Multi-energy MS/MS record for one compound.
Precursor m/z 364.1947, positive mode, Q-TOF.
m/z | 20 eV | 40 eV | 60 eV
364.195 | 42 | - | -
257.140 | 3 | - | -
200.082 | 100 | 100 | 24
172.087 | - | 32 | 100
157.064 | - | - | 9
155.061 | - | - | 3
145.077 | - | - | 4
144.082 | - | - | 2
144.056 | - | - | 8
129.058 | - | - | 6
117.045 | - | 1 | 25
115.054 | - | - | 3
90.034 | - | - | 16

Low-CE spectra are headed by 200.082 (C11H10N3O+); high-CE spectra are headed by 172.087 (C10H10N3+).
Adduct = [M+H]+
Formula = C18H23F2N5O
Smiles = CCc1nc(-c2ccc(C(=O)N3CCCN(CC(F)F)CC3)cc2)n[nH]1
